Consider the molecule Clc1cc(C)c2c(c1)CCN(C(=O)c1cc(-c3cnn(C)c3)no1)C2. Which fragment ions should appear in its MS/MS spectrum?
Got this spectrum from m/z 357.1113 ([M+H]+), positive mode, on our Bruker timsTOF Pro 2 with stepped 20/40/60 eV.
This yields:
108.0564	14	C5H6N3+
120.0565	25	C6H6N3+
129.0710	4	C10H9+
130.0771	5	C10H10+
148.0516	36
165.0474	7	C10H10Cl+
173.0848	5
180.0583	2	C10H11ClN+
182.0740	6	C10H13ClN+
190.0430	4	C11H9ClN+
208.0533	4	C11H11ClNO+
357.1125	100	C18H18ClN4O2+
